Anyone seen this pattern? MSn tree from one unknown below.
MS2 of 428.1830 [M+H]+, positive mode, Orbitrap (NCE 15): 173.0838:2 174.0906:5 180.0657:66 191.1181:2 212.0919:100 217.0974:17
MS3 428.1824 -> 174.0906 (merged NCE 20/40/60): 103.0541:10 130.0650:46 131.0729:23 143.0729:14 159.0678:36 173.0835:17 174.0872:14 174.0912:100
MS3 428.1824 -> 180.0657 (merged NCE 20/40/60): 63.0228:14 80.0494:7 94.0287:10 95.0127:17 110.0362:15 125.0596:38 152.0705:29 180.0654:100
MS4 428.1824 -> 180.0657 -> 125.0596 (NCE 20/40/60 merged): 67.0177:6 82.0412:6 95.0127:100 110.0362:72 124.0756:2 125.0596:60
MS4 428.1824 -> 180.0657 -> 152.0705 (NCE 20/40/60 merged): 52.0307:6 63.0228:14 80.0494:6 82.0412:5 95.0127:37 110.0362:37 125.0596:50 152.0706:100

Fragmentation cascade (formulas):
C22H26N3O6+ -(C11H14N2O5)-> C11H12NO+
C22H26N3O6+ -(C13H16N2O3)-> C9H10NO3+ -(C2HNO)-> C7H9O2+
C22H26N3O6+ -(C13H16N2O3)-> C9H10NO3+ -(CO)-> C8H10NO2+
- What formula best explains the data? C22H25N3O6
- 2D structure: COc1ccc2[nH]cc(CCNC(=O)Nc3cc(OC)c(OC)cc3C(=O)OC)c2c1
- Putative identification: methyl 4,5-dimethoxy-2-({[2-(5-methoxy-1H-indol-3-yl)ethyl]carbamoyl}amino)benzoate
